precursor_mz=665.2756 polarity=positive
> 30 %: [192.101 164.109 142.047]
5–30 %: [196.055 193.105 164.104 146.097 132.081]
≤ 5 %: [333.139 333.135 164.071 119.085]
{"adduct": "[2M+H]+", "formula": "C18H18F2N2O2", "rdbe": "10", "smiles": "C#CC1CCCN(C(=O)C2CC(=O)N(c3ccc(F)c(F)c3)C2)C1", "instrument": "Bruker timsTOF Pro 2", "collision_energy": "60 eV", "ccs": "250.8"}
